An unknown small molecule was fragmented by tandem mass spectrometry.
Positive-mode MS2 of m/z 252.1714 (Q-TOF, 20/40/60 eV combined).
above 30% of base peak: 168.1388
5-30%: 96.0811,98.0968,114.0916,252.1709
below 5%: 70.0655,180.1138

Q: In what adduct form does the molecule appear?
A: [M+H]+
Q: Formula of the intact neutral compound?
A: C13H21N3O2
Q: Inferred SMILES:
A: Cc1nc(C2CCCN2CCOCC2CC2)no1
